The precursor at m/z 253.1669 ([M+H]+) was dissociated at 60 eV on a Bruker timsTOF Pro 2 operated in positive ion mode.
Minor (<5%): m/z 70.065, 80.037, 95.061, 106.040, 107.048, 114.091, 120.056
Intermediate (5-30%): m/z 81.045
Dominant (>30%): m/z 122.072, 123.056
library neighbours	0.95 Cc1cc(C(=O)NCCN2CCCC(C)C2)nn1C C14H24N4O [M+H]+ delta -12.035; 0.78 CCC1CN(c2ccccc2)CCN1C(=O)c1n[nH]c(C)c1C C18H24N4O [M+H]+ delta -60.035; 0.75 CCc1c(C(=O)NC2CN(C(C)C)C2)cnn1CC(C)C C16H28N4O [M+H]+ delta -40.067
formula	C12H20N4O2
precursor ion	C12H21N4O2+
fragments	123.056 C6H7N2O+; 122.072 C6H8N3+; 81.045 C4H5N2+
smiles	Cc1cc(C(=O)NCCN2CCOCC2)nn1C
name	1,5-dimethyl-N-[2-(morpholin-4-yl)ethyl]-1H-pyrazole-3-carboxamide
